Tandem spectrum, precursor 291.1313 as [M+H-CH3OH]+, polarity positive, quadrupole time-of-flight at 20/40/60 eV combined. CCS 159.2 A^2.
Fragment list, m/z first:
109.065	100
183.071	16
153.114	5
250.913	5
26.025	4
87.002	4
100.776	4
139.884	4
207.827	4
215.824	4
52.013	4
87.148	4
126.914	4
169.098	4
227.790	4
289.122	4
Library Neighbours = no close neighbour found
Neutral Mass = 322.1504
Formula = C14H21F3N2O3
Smiles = COC1(C(=O)N2CC(C(N)=O)C(C(F)(F)F)C2)CCCCC1
